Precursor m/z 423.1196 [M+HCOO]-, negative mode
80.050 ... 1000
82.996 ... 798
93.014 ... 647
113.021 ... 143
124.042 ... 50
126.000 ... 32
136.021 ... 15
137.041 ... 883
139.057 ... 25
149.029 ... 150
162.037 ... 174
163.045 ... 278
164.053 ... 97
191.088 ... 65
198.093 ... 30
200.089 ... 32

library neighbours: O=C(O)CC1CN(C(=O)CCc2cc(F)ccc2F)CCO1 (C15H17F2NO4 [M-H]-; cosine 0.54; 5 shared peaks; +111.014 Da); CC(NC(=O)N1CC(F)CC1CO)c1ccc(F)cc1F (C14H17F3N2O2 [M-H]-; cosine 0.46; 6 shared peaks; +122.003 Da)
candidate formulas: C19H20F2N2O2S (+0.1 ppm), C22H19FN2OS (+3.1 ppm), C10H20F2N4O9 (+4.1 ppm), C25H18N2S (+6.2 ppm), C18H22N2O5S (-9.4 ppm); 135 CHNOPSFCl formulas within 10 ppm
formula: C19H20F2N2O2S
name: N-[1-(2,4-difluorophenyl)ethyl]-1-(thiophene-2-carbonyl)piperidine-3-carboxamide
smiles: s1cccc1C(=O)N1CCCC(C(=O)NC(C)c2ccc(F)cc2F)C1
instrument: Bruker timsTOF Pro 2
collision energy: 60 eV
ccs: 196.0
